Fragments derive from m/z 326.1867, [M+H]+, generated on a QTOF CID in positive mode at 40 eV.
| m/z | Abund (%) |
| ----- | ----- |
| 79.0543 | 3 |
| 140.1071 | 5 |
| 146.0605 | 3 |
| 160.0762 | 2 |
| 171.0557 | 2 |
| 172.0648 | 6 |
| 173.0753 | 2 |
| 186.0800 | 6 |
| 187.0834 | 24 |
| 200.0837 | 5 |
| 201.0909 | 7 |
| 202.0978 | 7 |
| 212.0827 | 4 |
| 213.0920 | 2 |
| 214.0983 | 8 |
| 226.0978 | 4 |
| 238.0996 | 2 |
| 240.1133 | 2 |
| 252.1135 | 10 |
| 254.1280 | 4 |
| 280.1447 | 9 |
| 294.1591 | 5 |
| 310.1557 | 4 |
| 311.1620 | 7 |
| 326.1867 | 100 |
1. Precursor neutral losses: CH3 (a methyl radical) to 311.1620
2. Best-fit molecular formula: C19H23N3O2
3. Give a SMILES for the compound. COc1ccccc1-c1ccc(N2CC3CCC2C(CO)C3)nn1
